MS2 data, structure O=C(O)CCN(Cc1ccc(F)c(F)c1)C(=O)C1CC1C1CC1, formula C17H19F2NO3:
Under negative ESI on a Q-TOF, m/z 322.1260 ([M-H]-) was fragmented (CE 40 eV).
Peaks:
93.0144(11) (C6H2F-)
113.0195(15) (C6H3F2-)
120.0292(5)
136.0774(2)
140.0343(6) (C6H6NO3-)
250.1030(100)
CCS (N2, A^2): 187.2
